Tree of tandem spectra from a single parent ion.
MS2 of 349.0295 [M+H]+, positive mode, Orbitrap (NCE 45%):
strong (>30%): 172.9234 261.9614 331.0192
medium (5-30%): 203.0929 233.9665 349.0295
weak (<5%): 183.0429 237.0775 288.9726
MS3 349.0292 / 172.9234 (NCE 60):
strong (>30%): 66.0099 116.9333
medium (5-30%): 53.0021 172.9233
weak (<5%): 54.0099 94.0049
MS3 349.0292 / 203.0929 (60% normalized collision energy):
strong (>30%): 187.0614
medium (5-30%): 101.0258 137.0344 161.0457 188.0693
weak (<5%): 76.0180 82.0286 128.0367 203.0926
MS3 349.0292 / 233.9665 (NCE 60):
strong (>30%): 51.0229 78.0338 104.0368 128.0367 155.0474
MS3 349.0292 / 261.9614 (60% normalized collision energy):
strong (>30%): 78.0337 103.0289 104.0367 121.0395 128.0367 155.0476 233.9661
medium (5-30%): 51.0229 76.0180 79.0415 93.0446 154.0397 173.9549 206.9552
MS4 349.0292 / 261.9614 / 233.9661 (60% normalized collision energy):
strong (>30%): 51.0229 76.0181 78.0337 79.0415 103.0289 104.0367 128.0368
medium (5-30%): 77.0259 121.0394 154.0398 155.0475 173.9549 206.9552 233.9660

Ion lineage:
C14H14BrN4O2+, minus C9H12N4 gives C5H2BrO2+
C14H14BrN4O2+, minus C4H3BrO gives C10H11N4O+
Question: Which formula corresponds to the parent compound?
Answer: C14H13BrN4O2
Question: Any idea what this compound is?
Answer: 5-BROMO-N-[2-(PROPAN-2-YL)-[1,2,4]TRIAZOLO[1,5-A]PYRIDIN-8-YL]FURAN-2-CARBOXAMIDE
Question: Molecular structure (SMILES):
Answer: CC(C)c1nc2c(NC(=O)c3ccc(Br)o3)cccn2n1
